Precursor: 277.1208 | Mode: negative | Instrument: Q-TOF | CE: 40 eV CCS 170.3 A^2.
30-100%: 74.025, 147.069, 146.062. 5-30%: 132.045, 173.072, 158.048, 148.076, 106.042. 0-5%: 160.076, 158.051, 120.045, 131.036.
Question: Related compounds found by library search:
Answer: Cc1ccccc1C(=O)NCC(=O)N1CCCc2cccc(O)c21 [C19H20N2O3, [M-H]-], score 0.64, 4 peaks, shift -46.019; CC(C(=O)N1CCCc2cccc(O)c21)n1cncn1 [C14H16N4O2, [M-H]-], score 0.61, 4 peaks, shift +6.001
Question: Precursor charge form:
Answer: [M-H]-
Question: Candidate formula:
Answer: C14H18N2O4
Question: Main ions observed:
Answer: 173.072 C10H9N2O-, 160.076 C10H10NO-, 148.076 C9H10NO-, 147.069 C9H9NO-, 146.062 C9H8NO-, 132.045 C8H6NO-, 106.042 C7H6O-, 74.025 C2H4NO2-
Question: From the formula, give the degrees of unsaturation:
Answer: 7
Question: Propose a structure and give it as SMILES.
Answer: COc1cccc2c1N(CC(=O)NCC(=O)O)CCC2
